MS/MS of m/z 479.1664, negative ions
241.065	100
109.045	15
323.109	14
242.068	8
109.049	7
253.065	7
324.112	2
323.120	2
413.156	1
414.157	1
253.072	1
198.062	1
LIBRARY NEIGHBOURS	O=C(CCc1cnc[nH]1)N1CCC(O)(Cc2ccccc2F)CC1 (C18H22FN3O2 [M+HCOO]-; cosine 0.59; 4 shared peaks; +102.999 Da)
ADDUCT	[M+HCOO]-
CANDIDATE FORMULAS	C14H29ClF2N6O3S (+0.8 ppm), C22H27FN2O4S (+1.5 ppm), C18H36Cl2O5S (+4.9 ppm), C19H29ClF2N4OS (-8.5 ppm); 191 CHNOPSFCl formulas within 10 ppm
FORMULA	C22H27FN2O4S
FRAGMENTS	253.065 C11H13N2O3S-; 241.065 C10H13N2O3S-; 109.045 C7H6F-
GROUPS	amide, alcohol, sulfonamide, benzene ring, piperidine, aryl fluoride
SMILES	CC(C)NS(=O)(=O)c1cccc(C(=O)N2CCC(O)(Cc3ccccc3F)CC2)c1
NAME	3-{4-[(2-fluorophenyl)methyl]-4-hydroxypiperidine-1-carbonyl}-N-(propan-2-yl)benzene-1-sulfonamide
INSTRUMENT	Bruker timsTOF Pro 2
COLLISION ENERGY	40 eV
CCS	208.8
